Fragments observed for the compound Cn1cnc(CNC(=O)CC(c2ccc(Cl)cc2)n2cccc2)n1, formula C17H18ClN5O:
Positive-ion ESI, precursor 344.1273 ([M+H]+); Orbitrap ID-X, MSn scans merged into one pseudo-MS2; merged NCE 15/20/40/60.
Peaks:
mz: 114.0661; 165.0101; 277.0850; 137.0152; 139.0613; 190.0417; 113.0820; 96.0555
Int.: 999; 773; 624; 520; 408; 379; 313; 312
ion: -; C9H6ClO+; C13H14ClN4O+; C8H6Cl+; C5H7N4O+; C11H9ClN+; C4H9N4+; C4H6N3+
